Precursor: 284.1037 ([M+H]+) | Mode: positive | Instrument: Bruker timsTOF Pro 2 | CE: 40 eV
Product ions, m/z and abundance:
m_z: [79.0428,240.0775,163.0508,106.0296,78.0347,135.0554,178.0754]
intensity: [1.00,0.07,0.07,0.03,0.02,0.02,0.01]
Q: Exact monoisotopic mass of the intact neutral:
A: 283.0957
Q: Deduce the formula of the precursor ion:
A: C15H14N3O3+
Q: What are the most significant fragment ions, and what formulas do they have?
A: 240.0775 C13H10N3O2+; 163.0508 C8H7N2O2+; 79.0428 C5H5N+
Q: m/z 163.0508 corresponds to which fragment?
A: C8H7N2O2+
Q: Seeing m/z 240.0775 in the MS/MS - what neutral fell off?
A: C2H4O
Q: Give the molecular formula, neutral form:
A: C15H13N3O3
Q: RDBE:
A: 11
Q: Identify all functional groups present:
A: methoxy, benzene ring, pyridine
Q: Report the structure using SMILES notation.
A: c1(OC)ccc(-c2noc(-c3ccncc3)n2)cc1OC
